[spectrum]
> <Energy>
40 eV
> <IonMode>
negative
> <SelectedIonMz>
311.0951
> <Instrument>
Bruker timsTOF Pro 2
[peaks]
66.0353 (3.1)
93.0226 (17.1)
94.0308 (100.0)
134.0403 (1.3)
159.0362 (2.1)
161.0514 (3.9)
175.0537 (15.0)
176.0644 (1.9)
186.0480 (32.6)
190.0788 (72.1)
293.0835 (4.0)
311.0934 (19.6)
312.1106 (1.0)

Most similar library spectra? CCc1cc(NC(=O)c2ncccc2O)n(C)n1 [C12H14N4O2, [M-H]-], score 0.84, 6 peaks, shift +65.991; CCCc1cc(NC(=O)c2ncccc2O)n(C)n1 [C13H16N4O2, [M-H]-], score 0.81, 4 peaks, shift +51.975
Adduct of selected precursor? [M-H]-
What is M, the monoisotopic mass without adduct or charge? 312.1023
Candidate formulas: C16H13FN4O2 (+0.4 ppm), C16H21FOS2 (+1.9 ppm), C12H22Cl2N2O3 (+5.2 ppm), C12H19ClF2N2O3 (-9.1 ppm); 49 CHNOPSFCl formulas within 10 ppm
State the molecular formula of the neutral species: C16H13FN4O2
Which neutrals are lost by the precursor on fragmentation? H2O (water) to 293.0835
Can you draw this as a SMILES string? Cn1cnc(-c2ccc(F)cc2)c1NC(=O)c1ncccc1O
